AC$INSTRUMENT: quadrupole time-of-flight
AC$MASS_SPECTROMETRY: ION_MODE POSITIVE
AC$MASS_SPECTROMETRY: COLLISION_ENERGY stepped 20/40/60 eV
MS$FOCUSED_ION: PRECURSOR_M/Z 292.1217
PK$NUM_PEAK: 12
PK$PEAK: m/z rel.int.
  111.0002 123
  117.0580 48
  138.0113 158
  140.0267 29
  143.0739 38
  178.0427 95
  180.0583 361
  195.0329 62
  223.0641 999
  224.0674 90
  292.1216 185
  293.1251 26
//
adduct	[M+H]+
formula	C15H18ClN3O
smiles	C=C1CN(C(=O)NC2CCN(c3ccc(Cl)cc3)C2)C1
name	N-[1-(4-chlorophenyl)pyrrolidin-3-yl]-3-methylideneazetidine-1-carboxamide
